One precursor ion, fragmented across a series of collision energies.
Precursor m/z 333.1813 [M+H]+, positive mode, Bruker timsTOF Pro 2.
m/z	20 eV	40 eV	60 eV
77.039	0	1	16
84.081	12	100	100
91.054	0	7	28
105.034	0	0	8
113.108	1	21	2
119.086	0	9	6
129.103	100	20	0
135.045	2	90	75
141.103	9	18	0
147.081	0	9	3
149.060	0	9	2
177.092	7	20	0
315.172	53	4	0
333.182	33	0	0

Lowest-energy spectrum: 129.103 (C6H13N2O+) on top. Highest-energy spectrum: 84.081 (C5H10N+) on top.
FORMULA	C18H24N2O4
NAME	2-[(2,2-dimethyl-2,3-dihydro-1-benzofuran-7-yl)oxy]-N-(2-oxoazepan-3-yl)acetamide
SMILES	CC1(C)Cc2cccc(OCC(=O)NC3CCCCNC3=O)c2O1
